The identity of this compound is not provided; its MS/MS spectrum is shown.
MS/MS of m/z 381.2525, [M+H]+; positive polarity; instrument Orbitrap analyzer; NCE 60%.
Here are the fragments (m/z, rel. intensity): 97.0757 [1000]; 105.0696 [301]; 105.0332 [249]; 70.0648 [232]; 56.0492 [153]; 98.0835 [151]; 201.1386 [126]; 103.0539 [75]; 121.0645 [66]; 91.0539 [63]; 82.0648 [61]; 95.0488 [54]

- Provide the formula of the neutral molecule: C24H32N2O2
- Class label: Organic oxygen compounds > Organooxygen compounds > Carbonyl compounds
- SMILES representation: CCOC(CN1CCN(CC(C)C(=O)c2ccccc2)CC1)c1ccccc1
- Compound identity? Eprazinone
